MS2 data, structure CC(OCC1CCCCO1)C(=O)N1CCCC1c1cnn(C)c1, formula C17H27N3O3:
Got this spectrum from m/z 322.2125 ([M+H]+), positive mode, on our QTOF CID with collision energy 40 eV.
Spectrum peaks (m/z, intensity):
ProductMz	Int.
189.103	0.11
161.108	0.08
152.119	0.07
135.092	0.99
133.076	0.10
99.081	0.69
95.060	0.26
94.065	0.09
81.070	1.00
79.054	0.24
70.065	0.25
